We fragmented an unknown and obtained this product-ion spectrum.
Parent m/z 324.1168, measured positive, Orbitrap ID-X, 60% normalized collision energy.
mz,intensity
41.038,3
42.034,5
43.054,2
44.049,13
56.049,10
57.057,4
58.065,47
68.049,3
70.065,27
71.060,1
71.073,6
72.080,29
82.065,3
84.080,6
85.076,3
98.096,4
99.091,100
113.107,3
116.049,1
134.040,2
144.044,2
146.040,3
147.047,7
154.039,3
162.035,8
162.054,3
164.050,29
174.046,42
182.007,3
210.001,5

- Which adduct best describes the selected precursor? [M+H]+
- So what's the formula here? C15H18FN3O2S
- Substructures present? secondary amine; sulfonamide; benzene ring; pyridine; aryl fluoride
- Tentative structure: CC1CNCCCN1S(=O)(=O)c1cccc2cncc(F)c12
- Structure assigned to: Ripasudil
